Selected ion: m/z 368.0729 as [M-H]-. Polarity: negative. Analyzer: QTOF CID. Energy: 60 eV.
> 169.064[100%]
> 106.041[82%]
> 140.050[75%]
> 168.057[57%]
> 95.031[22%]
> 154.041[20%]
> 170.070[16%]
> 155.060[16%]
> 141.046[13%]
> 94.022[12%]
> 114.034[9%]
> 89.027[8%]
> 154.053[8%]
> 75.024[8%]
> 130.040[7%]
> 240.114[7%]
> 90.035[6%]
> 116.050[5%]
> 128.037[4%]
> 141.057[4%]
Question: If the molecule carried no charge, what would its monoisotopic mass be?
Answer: 369.0795
Question: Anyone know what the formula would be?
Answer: C15H16FN3O5S
Question: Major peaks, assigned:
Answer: 106.041 C5H4N3-, 95.031 C6H4F-, 94.022 C6H3F-
Question: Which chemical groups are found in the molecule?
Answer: carboxylic acid, sulfonamide, benzene ring, pyrazole, aryl fluoride
Question: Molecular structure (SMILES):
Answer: Cc1c(NS(=O)(=O)c2ccc(C(=O)O)cc2F)cnn1C1CCOC1
Question: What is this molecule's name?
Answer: 3-fluoro-4-{[5-methyl-1-(oxolan-3-yl)-1H-pyrazol-4-yl]sulfamoyl}benzoic acid
